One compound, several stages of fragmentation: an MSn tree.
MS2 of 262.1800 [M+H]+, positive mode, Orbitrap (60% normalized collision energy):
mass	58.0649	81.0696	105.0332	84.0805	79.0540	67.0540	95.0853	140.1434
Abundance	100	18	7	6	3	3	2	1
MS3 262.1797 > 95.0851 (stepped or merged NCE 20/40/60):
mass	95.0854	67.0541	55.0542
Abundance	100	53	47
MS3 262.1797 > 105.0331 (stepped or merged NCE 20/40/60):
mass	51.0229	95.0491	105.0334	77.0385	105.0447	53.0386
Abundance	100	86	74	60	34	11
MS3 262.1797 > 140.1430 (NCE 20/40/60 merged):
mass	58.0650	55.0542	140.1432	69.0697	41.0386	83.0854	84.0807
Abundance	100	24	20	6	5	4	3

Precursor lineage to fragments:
C16H24NO2+ -(C9H13NO2)-> C7H11+
C16H24NO2+ -(C9H19NO)-> C7H5O+
C16H24NO2+ -(C7H6O2)-> C9H18N+
Formula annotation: C16H23NO2
Best-matching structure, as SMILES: CC1(C)CC(OC(=O)c2ccccc2)CC(C)(C)N1
